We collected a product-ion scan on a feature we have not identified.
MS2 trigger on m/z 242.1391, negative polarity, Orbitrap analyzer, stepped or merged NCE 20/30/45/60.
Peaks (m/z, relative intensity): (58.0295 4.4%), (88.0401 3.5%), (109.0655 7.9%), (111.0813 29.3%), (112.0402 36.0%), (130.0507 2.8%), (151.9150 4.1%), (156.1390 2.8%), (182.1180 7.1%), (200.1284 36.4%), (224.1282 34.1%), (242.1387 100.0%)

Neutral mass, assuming [M-H]-: 242.1391 + 1.0073 = 243.1464 Da.
5 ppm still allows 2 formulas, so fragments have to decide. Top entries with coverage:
C13H22FNS +2.8 ppm, 0%
C12H21NO4 -2.8 ppm, 98%
Evidence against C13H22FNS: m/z 200.1284 is matched only by C10H18NO3- from C12H21NO4.
Highest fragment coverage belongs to C12H21NO4, which deviates by -2.8 ppm and has RDBE 3.
Product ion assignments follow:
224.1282 C12H18NO3-, loss of water (H2O)
200.1284 C10H18NO3-, loss of ketene (C2H2O)
182.1180 C10H16NO2-, loss of C2H4O2
112.0402 C5H6NO2-, loss of C7H14O2
111.0813 C7H11O-, loss of C5H9NO3
109.0655 C7H9O-, loss of C5H11NO3
58.0295 C2H4NO-, loss of C10H16O3
Proposed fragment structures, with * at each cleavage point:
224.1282 *C(=O)C(C)CCCCC(=O)C(C)NC(C)=O
200.1284 *NC(C)C(=O)CCCCC(C)C(=O)O
112.0402 *C(=O)C(C)NC(C)=O
58.0295 *NC(C)=O
We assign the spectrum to 8-acetamido-2-methyl-7-oxononanoic acid, formula C12H21NO4, SMILES CC(=O)NC(C)C(=O)CCCCC(C)C(=O)O.
Assign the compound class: Lipids and lipid-like molecules > Fatty Acyls > Fatty acids and conjugates
